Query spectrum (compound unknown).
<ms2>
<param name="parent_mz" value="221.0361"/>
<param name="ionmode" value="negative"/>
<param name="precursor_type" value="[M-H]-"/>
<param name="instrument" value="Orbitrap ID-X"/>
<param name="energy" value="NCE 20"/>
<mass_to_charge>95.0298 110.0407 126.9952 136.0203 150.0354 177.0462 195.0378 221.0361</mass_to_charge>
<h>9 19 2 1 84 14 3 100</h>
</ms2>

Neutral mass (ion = [M-H]-): 221.0361 + 1.0073 = 222.0434 Da.
Mass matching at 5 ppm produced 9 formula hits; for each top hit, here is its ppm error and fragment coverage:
C8H9F3N2S -2.2 ppm, 21%
C10H7FN2O3 -3.1 ppm, 96%
C10H10ClF3 +4.8 ppm, 7%
Anyone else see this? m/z 177.0462 fits C9H6FN2O- from C10H7FN2O3 but nothing from C8H9F3N2S.
Record: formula C10H7FN2O3; mass accuracy -3.1 ppm; RDBE 8; chosen by fragment support.
My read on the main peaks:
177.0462 C9H6FN2O-, loss of carbon dioxide (CO2)
95.0298 C6H4F-, loss of C4H2N2O3
Substructure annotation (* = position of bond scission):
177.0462 *c1nn(-c2ccc(F)cc2)cc1O
95.0298 *c1ccc(F)cc1
Spectrum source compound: O=C(O)c1nn(-c2ccc(F)cc2)cc1O, C10H7FN2O3.
